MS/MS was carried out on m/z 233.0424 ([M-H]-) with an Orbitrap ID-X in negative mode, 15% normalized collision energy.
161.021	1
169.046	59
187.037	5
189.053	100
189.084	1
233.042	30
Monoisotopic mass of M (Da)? 234.0504. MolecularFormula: C10H9F3O3. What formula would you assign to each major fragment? 189.053 C9H8F3O-; 187.037 C9H6F3O-; 169.046 C9H7F2O-. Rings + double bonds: 5. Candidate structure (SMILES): CC(O)(C(=O)O)c1cccc(C(F)(F)F)c1.
